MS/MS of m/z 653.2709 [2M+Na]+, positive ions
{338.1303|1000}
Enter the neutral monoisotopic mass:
315.1405
What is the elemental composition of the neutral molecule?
C17H21N3OS
Which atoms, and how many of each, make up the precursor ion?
C34H42N6NaO2S2+
Instrument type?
Bruker timsTOF Pro 2
Energy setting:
stepped 20/40/60 eV
Collision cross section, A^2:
238.7
